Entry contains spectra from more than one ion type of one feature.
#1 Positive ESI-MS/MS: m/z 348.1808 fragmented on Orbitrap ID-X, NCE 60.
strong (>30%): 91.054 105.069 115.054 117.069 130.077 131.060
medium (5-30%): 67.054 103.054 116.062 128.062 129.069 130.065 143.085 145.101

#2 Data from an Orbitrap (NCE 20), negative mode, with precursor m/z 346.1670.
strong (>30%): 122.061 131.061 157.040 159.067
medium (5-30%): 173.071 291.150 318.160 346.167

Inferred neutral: 347.1735 from 348.1808 as [M+H]+, 347.1743 from 346.1670 as [M-H]-
formula: C20H21N5O
fragments: from the [M-H]- precursor, 159.067 C8H7N4-; 122.061 C7H8NO-
smiles: c1cc(CC(=O)NC2CC(C)(c3ccccc3)C2)ccc1-n1cnnn1
